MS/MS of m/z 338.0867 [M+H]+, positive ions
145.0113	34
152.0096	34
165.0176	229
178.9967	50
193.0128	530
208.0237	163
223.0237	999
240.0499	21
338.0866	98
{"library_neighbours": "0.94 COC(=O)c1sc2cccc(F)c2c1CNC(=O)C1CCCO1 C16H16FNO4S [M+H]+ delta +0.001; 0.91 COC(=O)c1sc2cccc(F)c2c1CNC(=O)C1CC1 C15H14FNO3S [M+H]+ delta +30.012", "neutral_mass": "337.0784", "formula": "C16H16FNO4S", "fragments": "223.0237 C11H8FO2S+, 208.0237 C10H7FNOS+, 193.0128 C10H6FOS+, 178.9967 C9H4FOS+, 152.0096 C8H5FS+", "groups": "ester, amide, methoxy, benzene ring, thiophene, aryl fluoride", "smiles": "COC(=O)c1sc2cccc(F)c2c1CNC(=O)C1CCOC1", "instrument": "Bruker timsTOF Pro 2", "collision_energy": "20/40/60 eV combined", "ccs": "168.7"}
